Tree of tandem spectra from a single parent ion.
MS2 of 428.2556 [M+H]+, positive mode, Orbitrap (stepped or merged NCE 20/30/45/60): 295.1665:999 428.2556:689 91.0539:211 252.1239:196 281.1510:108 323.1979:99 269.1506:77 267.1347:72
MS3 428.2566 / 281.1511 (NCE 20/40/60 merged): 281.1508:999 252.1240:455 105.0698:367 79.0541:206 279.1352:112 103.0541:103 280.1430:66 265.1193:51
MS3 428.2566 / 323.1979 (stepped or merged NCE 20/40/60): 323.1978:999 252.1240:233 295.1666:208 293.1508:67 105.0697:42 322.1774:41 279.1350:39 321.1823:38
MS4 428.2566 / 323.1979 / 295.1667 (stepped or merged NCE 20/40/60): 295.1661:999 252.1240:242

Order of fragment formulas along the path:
C25H30N7+, minus C10H13N gives C15H17N6+
C25H30N7+, minus C7H7N gives C18H23N6+, minus C2H4 gives C16H19N6+
1. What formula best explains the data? C25H29N7
2. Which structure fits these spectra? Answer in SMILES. Cc1ccc(Nc2nc(N3CCN(Cc4ccccc4)CC3)nc3c2cnn3C)cc1C
